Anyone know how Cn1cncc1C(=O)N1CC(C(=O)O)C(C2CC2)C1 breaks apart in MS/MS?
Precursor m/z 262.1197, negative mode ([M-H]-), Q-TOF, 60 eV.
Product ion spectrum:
```
65.0147|4 = C3HN2-
67.0303|12 = C3H3N2-
81.0460|100 = C4H5N2-
133.0404|6 = C7H5N2O-
```
CCS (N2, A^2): 163.2
